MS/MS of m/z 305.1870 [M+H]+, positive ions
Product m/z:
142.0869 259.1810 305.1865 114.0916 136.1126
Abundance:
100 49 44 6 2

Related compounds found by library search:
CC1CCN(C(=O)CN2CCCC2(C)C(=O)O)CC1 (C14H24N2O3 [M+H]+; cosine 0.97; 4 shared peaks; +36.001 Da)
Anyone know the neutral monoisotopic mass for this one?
304.1787
Possible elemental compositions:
C15H29O4P (-2.0 ppm), C17H24N2O3 (+3.4 ppm), C14H28N2O3S (-7.7 ppm), C12H22F2N6O (-8.5 ppm), C22H24O (-9.8 ppm); 17 CHNOPSFCl formulas within 10 ppm
Formula:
C17H24N2O3
List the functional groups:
carboxylic acid, amide, tertiary amine, benzene ring, pyrrolidine
Putative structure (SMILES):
CC(C)N(C(=O)CN1CCCC1(C)C(=O)O)c1ccccc1
MS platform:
Bruker timsTOF Pro 2
Energy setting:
20 eV
Collision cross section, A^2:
173.2
